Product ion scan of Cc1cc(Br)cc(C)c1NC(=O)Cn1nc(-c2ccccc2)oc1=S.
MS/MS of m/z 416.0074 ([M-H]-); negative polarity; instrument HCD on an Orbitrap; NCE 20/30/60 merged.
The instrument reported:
productMz = [177.011, 57.975, 342.023, 222.986, 145.040, 117.045, 41.998, 161.034, 78.918, 160.050, 416.005, 89.039, 120.044]
ab = [100, 88, 82, 37, 31, 27, 23, 20, 13, 8, 7, 4, 4]
